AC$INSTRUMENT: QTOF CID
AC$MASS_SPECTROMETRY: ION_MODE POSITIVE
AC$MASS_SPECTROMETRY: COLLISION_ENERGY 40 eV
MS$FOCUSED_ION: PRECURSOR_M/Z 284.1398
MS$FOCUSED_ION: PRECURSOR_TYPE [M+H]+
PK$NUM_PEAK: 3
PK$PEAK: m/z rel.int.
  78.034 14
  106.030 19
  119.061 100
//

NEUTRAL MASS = 283.1321
PRECURSOR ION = C16H18N3O2+
FRAGMENTS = 119.061 C7H7N2+; 106.030 C6H4NO+; 78.034 C5H4N+
FORMULA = C16H17N3O2
RDBE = 10
GROUPS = amide; benzene ring; pyridine
SMILES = CC(=O)NCc1ccc(N(C)C(=O)c2ccncc2)cc1
